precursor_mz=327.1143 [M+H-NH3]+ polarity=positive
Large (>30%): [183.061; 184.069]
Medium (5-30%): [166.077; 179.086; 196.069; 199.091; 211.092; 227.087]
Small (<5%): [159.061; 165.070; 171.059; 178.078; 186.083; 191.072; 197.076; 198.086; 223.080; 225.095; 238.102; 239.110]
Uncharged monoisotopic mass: 343.1332
Formula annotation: C18H18FN3O3
Unsaturation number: 11
Functional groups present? amide; benzene ring; aryl fluoride
Putative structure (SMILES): Cc1ccc(-c2ccc(C(=O)NC(C(N)=O)C(N)=O)c(F)c2)cc1C
Instrument: Bruker timsTOF Pro 2
Energy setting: 60 eV
Collision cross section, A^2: 179.2
